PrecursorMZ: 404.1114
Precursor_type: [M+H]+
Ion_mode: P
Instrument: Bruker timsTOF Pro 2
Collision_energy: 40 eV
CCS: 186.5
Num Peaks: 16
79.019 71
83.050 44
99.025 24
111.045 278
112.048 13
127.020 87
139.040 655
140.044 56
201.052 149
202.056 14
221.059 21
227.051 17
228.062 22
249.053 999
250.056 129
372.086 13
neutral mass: 403.1031
precursor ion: C21H17F3NO4+
fragments: 249.053 C14H8F3O+; 83.050 C5H7O+
formula: C21H16F3NO4
rdbe: 13
groups: ester, amide, methoxy, benzene ring, furan, trifluoromethyl
smiles: COC(=O)c1ccc(CNC(=O)c2ccccc2-c2ccc(C(F)(F)F)cc2)o1
